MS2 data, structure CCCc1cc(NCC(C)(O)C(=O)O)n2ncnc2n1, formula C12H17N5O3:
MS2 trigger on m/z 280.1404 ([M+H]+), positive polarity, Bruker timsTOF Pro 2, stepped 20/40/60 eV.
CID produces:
ABUNDANT [over 30%]: 234.1354 [C11H16N5O+], 280.1409 [C12H18N5O3+]
LESS ABUNDANT [5 to 30%]: 95.0353, 136.0746, 137.0823, 149.0737, 162.0853, 163.0894, 178.1094 [C8H12N5+]
LOW ABUNDANCE [up to 5%]: 109.0511, 109.0633, 150.0917, 161.0741, 190.1090 [C9H12N5+], 191.1160, 218.1400 [C11H16N5+]
